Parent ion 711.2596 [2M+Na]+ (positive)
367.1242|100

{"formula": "C16H19F3N2O3", "instrument": "Bruker timsTOF Pro 2", "collision_energy": "40 eV", "ccs": "256.8"}
